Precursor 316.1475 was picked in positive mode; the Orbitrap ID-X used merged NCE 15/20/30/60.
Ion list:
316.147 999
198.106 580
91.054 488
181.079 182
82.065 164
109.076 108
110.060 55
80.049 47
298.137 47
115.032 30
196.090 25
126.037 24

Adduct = [M+H]+
Formula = C17H21N3OS
Smiles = C1CC(c2nnc(CC)s2)CCN1C(=O)Cc1ccccc1
